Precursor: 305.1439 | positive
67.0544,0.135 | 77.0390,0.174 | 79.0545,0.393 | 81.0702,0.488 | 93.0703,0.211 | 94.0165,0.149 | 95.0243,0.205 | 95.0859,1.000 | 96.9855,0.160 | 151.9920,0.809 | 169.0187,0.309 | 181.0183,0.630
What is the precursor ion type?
[M+H]+
What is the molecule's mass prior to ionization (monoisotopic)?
304.1358
Predicted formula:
C15H20N4OS
Which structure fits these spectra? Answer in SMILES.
c1cc(-c2nnc(N3CCCC4(CCCCC4)C3)s2)no1
MS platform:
Bruker timsTOF Pro 2
CE:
60 eV
CCS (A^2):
170.4
